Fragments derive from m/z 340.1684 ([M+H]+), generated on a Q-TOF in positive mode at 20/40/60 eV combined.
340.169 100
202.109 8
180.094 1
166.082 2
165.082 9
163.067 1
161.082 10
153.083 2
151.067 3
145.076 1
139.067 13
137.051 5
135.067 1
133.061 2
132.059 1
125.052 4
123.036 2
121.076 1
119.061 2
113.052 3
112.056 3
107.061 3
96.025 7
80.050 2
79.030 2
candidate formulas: C17H18FN7 (+1.0 ppm), C16H22F5NO (-3.0 ppm), C13H24ClF2N5O (-7.7 ppm); 43 CHNOPSFCl formulas within 10 ppm
formula: C17H18FN7
smiles: Fc1cccnc1N1CCN(c2ccc3nnc(C4CC4)n3n2)CC1
